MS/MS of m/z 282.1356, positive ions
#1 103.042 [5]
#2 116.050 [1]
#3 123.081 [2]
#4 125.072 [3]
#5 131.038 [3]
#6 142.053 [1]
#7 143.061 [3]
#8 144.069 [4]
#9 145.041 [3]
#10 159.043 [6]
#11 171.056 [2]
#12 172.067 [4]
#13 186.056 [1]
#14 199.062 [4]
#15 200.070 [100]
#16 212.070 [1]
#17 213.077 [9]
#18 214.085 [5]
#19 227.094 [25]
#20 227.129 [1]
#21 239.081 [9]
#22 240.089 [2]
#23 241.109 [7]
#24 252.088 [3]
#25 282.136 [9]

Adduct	[M+H]+
Formula	C15H15N5O
Fragments	252.088 C13H10N5O+; 241.109 C13H13N4O+; 239.081 C12H9N5O+; 227.094 C12H11N4O+; 214.085 C11H10N4O+; 213.077 C11H9N4O+; 200.070 C10H8N4O+; 199.062 C10H7N4O+
Smiles	CC(C)Cc1nc2c3ccccc3n(CC#N)c(=O)n2n1
Instrument	Bruker timsTOF Pro 2
Collision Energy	40 eV
Ccs	169.3
